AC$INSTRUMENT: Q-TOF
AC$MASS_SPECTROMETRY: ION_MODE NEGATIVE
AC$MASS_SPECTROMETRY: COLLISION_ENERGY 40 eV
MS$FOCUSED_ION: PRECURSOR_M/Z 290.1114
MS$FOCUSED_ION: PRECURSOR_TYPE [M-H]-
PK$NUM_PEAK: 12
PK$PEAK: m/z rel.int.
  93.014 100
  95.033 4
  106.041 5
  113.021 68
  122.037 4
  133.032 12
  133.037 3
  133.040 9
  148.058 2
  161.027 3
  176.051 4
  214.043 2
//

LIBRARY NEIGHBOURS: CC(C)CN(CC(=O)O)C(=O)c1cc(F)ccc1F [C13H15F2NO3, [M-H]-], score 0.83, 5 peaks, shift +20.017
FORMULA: C15H15F2N3O
GROUPS: amide, benzene ring, pyrazole, aryl fluoride
NAME: N-[cyclopropyl(2,5-difluorophenyl)methyl]-1-methyl-1H-pyrazole-4-carboxamide
SMILES: Cn1cc(C(=O)NC(c2cc(F)ccc2F)C2CC2)cn1
